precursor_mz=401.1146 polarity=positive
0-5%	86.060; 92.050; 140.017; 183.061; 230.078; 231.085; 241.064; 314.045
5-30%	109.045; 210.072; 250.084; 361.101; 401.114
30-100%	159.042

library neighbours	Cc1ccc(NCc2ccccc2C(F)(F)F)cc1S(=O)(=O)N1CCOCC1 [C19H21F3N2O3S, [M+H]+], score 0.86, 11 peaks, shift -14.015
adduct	[M+H]+
candidate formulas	C18H19F3N2O3S (+1.2 ppm), C14H18F2N8S2 (+2.3 ppm), C22H22FO2PS (+2.8 ppm), C15H27Cl2N2O4P (-3.1 ppm), C25H17FO4 (-9.4 ppm); 197 CHNOPSFCl formulas within 10 ppm
formula	C18H19F3N2O3S
groups	aniline nitrogen; sulfonamide; benzene ring; morpholine; trifluoromethyl
smiles	c1cccc(CNc2cccc(S(=O)(=O)N3CCOCC3)c2)c1C(F)(F)F
instrument	Bruker timsTOF Pro 2
collision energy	stepped 20/40/60 eV
ccs	189.9
